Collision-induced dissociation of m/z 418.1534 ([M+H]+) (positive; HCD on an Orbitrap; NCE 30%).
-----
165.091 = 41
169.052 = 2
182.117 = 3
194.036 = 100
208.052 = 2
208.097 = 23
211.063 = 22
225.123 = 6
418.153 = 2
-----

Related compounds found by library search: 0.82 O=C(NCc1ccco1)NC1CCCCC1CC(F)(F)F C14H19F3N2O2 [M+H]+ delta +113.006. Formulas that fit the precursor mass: C21H30Cl2FNS (+0.3 ppm), C21H24ClN3O4 (+1.4 ppm), C17H25F2N5OS2 (-1.8 ppm); 74 CHNOPSFCl formulas within 5 ppm. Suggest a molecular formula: C21H24ClN3O4. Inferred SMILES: COc1ccc(CCNC(=O)NC2CC(=O)N(c3ccc(Cl)cc3)C2)cc1OC.
